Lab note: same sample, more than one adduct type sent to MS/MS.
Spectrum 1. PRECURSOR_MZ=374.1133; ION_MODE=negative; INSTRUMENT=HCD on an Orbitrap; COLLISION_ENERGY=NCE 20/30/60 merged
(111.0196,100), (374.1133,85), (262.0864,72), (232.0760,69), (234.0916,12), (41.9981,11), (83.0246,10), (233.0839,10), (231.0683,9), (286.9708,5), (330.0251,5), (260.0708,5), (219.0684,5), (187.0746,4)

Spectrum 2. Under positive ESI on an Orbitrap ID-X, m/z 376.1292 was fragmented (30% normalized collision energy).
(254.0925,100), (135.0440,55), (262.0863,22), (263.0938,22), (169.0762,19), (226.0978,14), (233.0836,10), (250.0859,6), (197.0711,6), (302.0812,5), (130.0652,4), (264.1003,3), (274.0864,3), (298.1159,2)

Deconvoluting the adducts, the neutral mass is 375.1206 from 374.1133 as [M-H]-; 375.1219 from 376.1292 as [M+H]+.
Formula	C21H17N3O4
Fragments	from the [M+H]+ precursor, 263.0938 C17H13NO2+, 262.0863 C17H12NO2+, 254.0925 C14H12N3O2+, 169.0762 C11H9N2+, 135.0440 C8H7O2+
Class	Pyridoindoles
Smiles	O=C1NCC(=O)N2C1Cc1c([nH]c3ccccc13)C2c1ccc2c(c1)OCO2
Name	Nortadalafil
